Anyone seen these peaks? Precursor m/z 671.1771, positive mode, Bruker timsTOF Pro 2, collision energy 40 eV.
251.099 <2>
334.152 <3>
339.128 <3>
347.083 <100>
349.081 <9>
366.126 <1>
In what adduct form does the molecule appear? [2M+Na]+. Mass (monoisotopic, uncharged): 324.0932. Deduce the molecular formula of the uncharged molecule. C18H16N2O2S.
